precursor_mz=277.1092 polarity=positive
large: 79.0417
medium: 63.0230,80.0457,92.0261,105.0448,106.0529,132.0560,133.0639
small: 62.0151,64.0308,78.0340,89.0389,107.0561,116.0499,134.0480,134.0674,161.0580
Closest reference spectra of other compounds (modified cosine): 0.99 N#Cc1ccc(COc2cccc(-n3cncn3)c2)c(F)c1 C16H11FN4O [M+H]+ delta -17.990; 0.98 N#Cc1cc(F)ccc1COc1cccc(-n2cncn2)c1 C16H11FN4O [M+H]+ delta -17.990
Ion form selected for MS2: [M+H]+
exact_mass_neutral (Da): 276.1011
Formulas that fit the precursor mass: C8H14ClFN8 (+1.9 ppm), C16H12N4O (+2.9 ppm), C16H20S2 (+4.6 ppm); 28 CHNOPSFCl formulas within 10 ppm
What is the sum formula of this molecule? C16H12N4O
Product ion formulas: 132.0560 C7H6N3+, 64.0308 C5H4+, 63.0230 C5H3+
Moieties: nitrile; benzene ring
Propose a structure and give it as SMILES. N#Cc1ccc(COc2cccc(-n3cncn3)c2)cc1
Which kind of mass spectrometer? Bruker timsTOF Pro 2
Energy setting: 60 eV
CCS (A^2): 170.5
